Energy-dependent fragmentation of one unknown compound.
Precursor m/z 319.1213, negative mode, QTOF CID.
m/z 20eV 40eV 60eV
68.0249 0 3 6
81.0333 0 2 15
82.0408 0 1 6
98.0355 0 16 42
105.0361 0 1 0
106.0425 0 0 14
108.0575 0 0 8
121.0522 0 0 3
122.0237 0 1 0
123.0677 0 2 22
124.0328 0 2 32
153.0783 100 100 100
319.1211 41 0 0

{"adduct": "[M-H]-", "fragments": "153.0783 C6H9N4O-, 123.0677 C5H7N4-, 98.0355 C3H4N3O-, 81.0333 C5H5O-", "formula": "C15H17FN4O3", "name": "2-(5-fluoro-2-methoxyphenyl)-N-[(2R,3S)-2-(1H-1,2,4-triazol-5-yl)oxolan-3-yl]acetamide", "smiles": "COc1ccc(F)cc1CC(=O)NC1CCOC1c1ncn[nH]1"}
